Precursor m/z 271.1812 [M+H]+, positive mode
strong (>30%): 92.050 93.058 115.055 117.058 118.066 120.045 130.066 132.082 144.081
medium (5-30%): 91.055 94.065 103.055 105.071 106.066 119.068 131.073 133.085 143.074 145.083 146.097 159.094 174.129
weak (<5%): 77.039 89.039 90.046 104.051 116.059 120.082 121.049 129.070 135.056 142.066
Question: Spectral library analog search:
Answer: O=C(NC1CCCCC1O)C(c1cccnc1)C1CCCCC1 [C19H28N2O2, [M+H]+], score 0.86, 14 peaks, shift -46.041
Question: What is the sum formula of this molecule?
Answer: C17H22N2O
Question: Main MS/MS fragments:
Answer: 132.082 C9H10N+; 130.066 C9H8N+; 120.045 C7H6NO+; 117.058 C8H7N+; 93.058 C6H7N+
Question: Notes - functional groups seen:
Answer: amide; pyridine; alkyne
Question: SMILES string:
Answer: CC#CCNC(=O)C(c1cccnc1)C1CCCCC1
Question: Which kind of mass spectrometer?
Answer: Bruker timsTOF Pro 2
Question: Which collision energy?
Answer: 60 eV
Question: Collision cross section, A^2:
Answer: 175.0
